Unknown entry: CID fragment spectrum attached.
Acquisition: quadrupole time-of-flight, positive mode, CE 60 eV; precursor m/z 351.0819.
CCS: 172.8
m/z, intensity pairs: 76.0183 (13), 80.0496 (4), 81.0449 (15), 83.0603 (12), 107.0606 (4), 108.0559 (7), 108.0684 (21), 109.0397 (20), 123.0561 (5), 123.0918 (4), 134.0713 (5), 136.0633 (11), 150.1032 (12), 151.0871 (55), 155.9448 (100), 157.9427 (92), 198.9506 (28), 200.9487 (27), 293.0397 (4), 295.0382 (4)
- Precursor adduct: [M+H]+
- Best-fit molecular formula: C15H19BrN4O
- Structure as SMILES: c1(C(=O)N(CC)c2ccc(Br)cn2)cc(C(C)C)nn1C
